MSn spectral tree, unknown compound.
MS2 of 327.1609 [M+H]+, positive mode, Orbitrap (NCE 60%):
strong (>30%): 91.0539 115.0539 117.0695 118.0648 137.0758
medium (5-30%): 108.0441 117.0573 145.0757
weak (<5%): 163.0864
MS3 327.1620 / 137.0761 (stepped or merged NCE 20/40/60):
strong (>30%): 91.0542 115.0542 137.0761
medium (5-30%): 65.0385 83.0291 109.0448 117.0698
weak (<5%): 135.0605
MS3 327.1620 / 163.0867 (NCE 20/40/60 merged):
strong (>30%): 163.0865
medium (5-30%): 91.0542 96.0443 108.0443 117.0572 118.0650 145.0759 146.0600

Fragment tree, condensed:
C18H20FN4O+, minus C9H10N4O gives C9H10F+
Which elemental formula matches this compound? C18H19FN4O. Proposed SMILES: Cc1cc(F)ccc1C(C)n1cc(CC(O)c2ccccn2)nn1.
